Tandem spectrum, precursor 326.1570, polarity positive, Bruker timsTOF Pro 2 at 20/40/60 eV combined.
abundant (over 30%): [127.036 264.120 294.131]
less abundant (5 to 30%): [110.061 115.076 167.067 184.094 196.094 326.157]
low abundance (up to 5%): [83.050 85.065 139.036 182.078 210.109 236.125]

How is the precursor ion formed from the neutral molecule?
[M+H]+
neutral_monoisotopic_mass:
325.1489
Which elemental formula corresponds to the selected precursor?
C17H22F2NO3+
Annotated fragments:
294.131 C16H18F2NO2+; 264.120 C15H16F2NO+; 196.094 C11H12F2N+; 167.067 C10H9F2+; 127.036 C7H5F2+
Peak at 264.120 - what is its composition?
C15H16F2NO+
Precursor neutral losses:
CH4O (methanol) to 294.131
Which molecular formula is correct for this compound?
C17H21F2NO3
Total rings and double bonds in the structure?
7
Functional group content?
amide; methoxy; benzene ring; pyrrolidine; aryl fluoride
Structure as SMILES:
COC1(C(=O)N2CCC(c3c(F)cccc3F)C2)CCOCC1
Name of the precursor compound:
3-(2,6-difluorophenyl)-1-(4-methoxyoxane-4-carbonyl)pyrrolidine
